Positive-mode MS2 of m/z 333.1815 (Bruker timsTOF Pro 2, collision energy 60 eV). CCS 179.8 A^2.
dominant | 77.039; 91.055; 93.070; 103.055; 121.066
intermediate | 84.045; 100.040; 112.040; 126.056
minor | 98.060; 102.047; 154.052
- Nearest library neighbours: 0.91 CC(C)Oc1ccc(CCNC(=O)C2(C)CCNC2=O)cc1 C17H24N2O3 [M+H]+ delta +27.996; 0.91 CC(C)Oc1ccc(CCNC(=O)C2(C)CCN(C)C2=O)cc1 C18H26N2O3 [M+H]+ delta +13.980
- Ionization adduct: [M+H]+
- Provide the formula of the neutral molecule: C18H24N2O4
- Fragment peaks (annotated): 121.066 C8H9O+; 103.055 C8H7+; 77.039 C6H5+
- Which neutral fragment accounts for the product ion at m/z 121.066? C10H16N2O3
- Are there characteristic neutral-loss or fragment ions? 91.055 = benzyl/tropylium, 77.039 = phenyl
- Structure, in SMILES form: CC(C)Oc1ccc(CCNC(=O)CCN2C(=O)CCC2=O)cc1
